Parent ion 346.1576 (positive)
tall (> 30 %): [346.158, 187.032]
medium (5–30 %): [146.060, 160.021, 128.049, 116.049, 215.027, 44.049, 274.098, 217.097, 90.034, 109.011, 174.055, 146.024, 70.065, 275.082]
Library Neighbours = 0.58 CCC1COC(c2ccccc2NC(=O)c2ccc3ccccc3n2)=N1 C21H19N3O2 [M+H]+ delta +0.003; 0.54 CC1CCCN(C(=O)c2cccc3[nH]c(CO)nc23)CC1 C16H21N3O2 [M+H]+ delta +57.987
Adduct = [M+H]+
Neutral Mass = 345.1511
Candidate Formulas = C13H24ClN7S (+0.2 ppm), C10H27N5O4S2 (-0.4 ppm), C15H21F2N3O4 (+0.9 ppm), C11H20FN9OS (+2.2 ppm), C18H23N3O2S (-2.2 ppm); 31 CHNOPSFCl formulas within 5 ppm
Formula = C18H23N3O2S
Fragments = 215.027 C11H7N2OS+; 187.032 C10H7N2S+; 160.021 C9H6NS+; 70.065 C4H8N+; 44.049 C2H6N+
Rdbe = 9
Name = (Chimeric precursor selection)
Smiles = O(CCCC)CCCN1CC(=O)C(c2nc3ccccc3s2)=C1N
Instrument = Orbitrap ID-X, MSn scans merged into one pseudo-MS2
Collision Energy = NCE 20/30/40/60 merged
